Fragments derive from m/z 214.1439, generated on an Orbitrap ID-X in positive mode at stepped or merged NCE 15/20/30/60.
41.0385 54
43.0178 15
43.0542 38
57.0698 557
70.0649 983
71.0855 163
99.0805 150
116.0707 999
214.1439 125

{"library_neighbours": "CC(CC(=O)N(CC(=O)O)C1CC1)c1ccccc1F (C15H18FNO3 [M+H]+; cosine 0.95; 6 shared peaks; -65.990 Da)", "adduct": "[M+H]+", "neutral_mass": "213.1365", "formula": "C11H19NO3", "precursor_ion": "C11H20NO3+", "fragments": "116.0707 C5H10NO2+, 99.0805 C6H11O+, 71.0855 C5H11+, 70.0649 C4H8N+, 57.0698 C4H9+, 43.0542 C3H7+, 41.0385 C3H5+", "groups": "carboxylic acid; amide; pyrrolidine", "smiles": "CC(C)(C)CC(=O)N1CCCC1C(=O)O"}
